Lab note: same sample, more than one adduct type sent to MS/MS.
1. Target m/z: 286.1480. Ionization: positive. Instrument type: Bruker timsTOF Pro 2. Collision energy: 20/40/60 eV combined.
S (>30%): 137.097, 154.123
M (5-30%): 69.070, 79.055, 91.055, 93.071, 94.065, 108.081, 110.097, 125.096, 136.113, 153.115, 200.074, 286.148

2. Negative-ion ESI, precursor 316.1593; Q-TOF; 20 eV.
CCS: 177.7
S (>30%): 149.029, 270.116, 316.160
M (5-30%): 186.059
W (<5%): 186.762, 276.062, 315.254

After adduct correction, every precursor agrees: 317.1669 from 286.1480 as [M+H-CH3OH]+; 317.1666 from 316.1593 as [M-H]-.
Which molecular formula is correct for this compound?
C15H27NO4S
MS2 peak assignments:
from the [M-H]- precursor, 270.116 C13H20NO3S-, 186.059 C8H12NO2S-, 149.029 C5H9O3S-
Propose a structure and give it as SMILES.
CCOC1CC(NS(=O)(=O)C2(COC)CC2)C12CCCC2
